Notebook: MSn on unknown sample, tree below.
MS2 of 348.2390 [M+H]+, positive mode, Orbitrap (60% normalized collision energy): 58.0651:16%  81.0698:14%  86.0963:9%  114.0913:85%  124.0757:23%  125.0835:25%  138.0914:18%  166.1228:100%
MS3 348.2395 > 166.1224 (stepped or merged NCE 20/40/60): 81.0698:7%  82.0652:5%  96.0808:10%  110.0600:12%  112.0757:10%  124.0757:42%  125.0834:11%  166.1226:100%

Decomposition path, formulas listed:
C18H30N5O2+ -(C8H14N4O)-> C10H16NO+
- Which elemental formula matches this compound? C18H29N5O2
- Top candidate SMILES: C(CN(C)C(=O)C1CCC(Nc2cnccn2)CC1)N1CCOCC1
